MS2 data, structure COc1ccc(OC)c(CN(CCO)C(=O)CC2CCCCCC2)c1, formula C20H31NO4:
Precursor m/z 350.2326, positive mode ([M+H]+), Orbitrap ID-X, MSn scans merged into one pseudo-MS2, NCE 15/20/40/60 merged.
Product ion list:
Large, above 30% of base peak | 151.0752 [C9H11O2+]; 121.0648 [C8H9O+]
Medium, 5-30% | 91.0541 [C7H7+]; 78.0463 [C6H6+]; 139.0755 [C8H11O2+]; 65.0385 [C5H5+]; 95.0491 [C6H7O+]; 123.0804 [C8H11O+]
Small, below 5% | 350.2324 [C20H32NO4+]
